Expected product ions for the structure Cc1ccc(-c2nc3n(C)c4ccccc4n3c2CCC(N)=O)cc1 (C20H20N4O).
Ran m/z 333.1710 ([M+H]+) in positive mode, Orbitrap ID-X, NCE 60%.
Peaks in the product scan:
peak_list:
  274.1341: 100  # C18H16N3+
  259.1104: 20
  258.1025: 18  # C17H12N3+
  260.1180: 3  # C17H14N3+
  129.0691: 3
  275.1420: 2
  244.0866: 2  # C16H10N3+
